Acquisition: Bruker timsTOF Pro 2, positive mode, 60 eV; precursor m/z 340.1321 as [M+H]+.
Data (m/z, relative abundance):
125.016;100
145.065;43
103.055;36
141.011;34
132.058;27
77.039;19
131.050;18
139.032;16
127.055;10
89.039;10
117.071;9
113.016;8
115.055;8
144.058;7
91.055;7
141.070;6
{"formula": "C17H22ClNO4", "smiles": "O=C(O)C1(O)CCN(Cc2cc(Cl)ccc2OCC2CC2)CC1", "name": "1-{[5-chloro-2-(cyclopropylmethoxy)phenyl]methyl}-4-hydroxypiperidine-4-carboxylic acid"}
